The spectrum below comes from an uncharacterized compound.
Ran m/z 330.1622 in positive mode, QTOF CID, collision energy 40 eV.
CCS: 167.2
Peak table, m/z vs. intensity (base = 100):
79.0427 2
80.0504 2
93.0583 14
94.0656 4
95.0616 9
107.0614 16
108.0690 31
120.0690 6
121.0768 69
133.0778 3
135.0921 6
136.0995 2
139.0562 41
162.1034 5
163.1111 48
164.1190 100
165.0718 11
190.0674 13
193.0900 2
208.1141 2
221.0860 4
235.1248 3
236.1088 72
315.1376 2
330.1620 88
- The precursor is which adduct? [M+H]+
- Determine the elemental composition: C18H20FN3O2
- Inferred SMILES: c1cnccc1N1CCN(C(=O)Cc2ccc(OC)c(F)c2)CC1
